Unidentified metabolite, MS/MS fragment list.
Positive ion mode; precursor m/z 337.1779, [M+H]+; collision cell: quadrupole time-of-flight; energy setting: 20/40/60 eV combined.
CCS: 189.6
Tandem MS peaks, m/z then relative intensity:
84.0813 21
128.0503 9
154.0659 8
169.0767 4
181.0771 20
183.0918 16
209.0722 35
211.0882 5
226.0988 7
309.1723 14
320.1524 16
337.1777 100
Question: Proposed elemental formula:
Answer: C18H20N6O
Question: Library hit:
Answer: 1-{1-[5-methyl-1-(quinolin-5-yl)-1H-1,2,3-triazole-4-carbonyl]pyrrolidin-2-yl}methanamine
Question: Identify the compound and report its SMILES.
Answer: c1ccc2c(-n3nnc(C(=O)N4CCCC4CN)c3C)cccc2n1
